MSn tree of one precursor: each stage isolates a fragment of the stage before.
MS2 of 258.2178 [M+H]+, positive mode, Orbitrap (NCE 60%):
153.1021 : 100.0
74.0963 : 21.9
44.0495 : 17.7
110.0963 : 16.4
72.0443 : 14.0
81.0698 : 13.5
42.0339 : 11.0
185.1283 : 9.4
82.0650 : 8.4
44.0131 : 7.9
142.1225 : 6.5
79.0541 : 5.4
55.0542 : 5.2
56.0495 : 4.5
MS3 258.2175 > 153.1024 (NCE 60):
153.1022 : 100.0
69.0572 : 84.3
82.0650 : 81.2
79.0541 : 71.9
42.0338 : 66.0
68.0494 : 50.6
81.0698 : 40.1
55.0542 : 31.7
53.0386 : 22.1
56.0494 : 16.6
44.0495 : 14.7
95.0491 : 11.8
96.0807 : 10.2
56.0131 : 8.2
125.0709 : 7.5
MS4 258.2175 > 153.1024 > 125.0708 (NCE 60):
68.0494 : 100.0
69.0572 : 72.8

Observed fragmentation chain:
C13H28N3O2+ -(C5H15NO)-> C8H13N2O+ -(C2H4)-> C6H9N2O+
What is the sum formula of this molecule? C13H27N3O2. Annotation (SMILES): CCN(CC)C(=O)NCC1(COC)CCNCC1.
